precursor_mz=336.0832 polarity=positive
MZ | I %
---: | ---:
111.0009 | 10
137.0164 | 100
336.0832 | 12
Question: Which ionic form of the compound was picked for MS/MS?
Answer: [M+H]+
Question: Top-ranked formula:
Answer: C15H17N3O2S2
Question: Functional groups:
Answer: sulfonamide, benzene ring, imidazole, thiazole
Question: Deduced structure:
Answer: n1c(CNS(=O)(=O)c2c(C)cc(C)cc2C)cn2ccsc12
Question: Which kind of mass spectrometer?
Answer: Orbitrap ID-X
Question: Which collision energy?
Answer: stepped or merged NCE 20/30/60
